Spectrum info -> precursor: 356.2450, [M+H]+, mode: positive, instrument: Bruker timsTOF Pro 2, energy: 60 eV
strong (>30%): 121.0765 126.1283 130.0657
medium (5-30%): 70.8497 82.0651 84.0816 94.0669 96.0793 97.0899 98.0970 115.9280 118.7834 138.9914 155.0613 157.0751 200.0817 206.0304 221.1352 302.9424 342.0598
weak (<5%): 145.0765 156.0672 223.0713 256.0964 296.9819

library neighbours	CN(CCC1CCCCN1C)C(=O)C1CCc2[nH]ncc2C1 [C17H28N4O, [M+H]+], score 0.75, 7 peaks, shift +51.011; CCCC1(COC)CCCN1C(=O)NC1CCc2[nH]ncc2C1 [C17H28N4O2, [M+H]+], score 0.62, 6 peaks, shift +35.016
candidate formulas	C20H29N5O (+1.4 ppm), C20H37NS2 (+2.8 ppm), C18H34N3O2P (-3.2 ppm), C12H33N7O3S (+3.3 ppm), C15H35FN3O3P (-6.4 ppm); 19 CHNOPSFCl formulas within 10 ppm
formula	C20H29N5O
smiles	CCN1CCC(N(C)C(=O)NCc2ccccc2-n2ccnc2)C(C)C1
